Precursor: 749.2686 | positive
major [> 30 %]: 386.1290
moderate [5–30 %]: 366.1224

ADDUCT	[2M+Na]+
FORMULA	C18H19F2N3O3
INSTRUMENT	Bruker timsTOF Pro 2
COLLISION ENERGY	stepped 20/40/60 eV
CCS	251.5
